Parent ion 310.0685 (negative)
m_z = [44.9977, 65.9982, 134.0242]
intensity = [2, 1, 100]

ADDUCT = [M+HCOO]-
NEUTRAL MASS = 265.0699
CANDIDATE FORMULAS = C11H11N3O5 (+1.6 ppm), C6H14F3N3O3S (-1.9 ppm), C7H15F3NO4P (+4.6 ppm); 15 CHNOPSFCl formulas within 5 ppm
FORMULA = C11H11N3O5
FRAGMENTS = 134.0242 C7H4NO2-
SMILES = NC(=O)C(O)CNC(=O)c1cc(-c2ccco2)on1
NAME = 3-{[5-(furan-2-yl)-1,2-oxazol-3-yl]formamido}-2-hydroxypropanamide
INSTRUMENT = Orbitrap ID-X
COLLISION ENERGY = NCE 20%
